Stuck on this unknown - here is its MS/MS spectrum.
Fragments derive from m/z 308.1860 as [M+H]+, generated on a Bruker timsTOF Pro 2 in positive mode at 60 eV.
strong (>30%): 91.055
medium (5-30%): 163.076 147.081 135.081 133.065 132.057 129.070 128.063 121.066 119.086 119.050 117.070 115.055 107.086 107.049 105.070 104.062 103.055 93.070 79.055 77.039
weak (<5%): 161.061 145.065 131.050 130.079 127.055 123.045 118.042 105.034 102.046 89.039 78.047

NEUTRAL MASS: 307.1784
PRECURSOR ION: C17H26NO4+
FRAGMENTS: 147.081 C10H11O+, 117.070 C9H9+, 103.055 C8H7+, 91.055 C7H7+, 77.039 C6H5+
DIAGNOSTIC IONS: 91.055 = benzyl/tropylium, 77.039 = phenyl
FORMULA: C17H25NO4
RDBE: 6
GROUPS: carboxylic acid, tertiary amine, benzene ring
SMILES: CCCN(CC(=O)O)Cc1cc2c(cc1OCC)CC(C)O2
